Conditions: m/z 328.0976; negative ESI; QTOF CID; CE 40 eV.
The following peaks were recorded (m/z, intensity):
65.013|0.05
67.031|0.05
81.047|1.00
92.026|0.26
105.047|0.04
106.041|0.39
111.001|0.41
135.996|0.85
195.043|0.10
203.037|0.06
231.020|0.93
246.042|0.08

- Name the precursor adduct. [M-H]-
- Mass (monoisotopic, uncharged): 329.1043
- Which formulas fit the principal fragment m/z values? 231.020 C11H6ClN3O-, 135.996 C7H3ClN-, 81.047 C4H5N2-
- Fragment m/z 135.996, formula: C7H3ClN-
- what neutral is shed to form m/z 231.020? C5H9N2
- Anyone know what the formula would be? C16H16ClN5O
- IHD? 11
- Annotated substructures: amide; benzene ring; pyrazole; aryl chloride
- SMILES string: Cc1cc(C(=O)NC(c2ccc(Cl)cc2)c2ccn(C)n2)[nH]n1
